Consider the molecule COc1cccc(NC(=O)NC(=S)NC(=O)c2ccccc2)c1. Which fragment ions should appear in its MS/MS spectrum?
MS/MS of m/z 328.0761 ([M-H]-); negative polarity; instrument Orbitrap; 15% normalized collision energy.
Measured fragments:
>30%: 179.0276; 57.9751; 145.0400 | <5%: 120.0449
